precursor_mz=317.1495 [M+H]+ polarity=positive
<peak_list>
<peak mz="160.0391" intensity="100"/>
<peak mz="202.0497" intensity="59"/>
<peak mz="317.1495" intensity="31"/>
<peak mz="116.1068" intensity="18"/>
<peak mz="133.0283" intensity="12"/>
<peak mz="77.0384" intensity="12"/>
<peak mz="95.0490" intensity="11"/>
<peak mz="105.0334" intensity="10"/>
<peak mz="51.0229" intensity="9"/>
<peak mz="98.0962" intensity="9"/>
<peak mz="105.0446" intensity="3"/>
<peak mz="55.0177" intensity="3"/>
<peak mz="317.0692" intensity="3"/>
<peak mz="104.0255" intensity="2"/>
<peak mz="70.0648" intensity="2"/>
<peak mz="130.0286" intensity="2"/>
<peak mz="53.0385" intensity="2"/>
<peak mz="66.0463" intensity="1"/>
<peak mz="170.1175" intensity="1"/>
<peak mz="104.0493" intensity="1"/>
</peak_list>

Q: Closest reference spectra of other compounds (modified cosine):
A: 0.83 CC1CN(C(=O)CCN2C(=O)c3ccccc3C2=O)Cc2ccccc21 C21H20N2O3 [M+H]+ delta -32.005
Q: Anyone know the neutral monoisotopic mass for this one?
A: 316.1423
Q: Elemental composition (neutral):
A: C17H20N2O4
Q: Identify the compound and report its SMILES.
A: c1ccc2c(c1)C(=O)N(CCC(=O)N1CC(C)OC(C)C1)C2=O
Q: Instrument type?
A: Orbitrap ID-X, MSn scans merged into one pseudo-MS2
Q: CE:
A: merged NCE 20/30/40/60
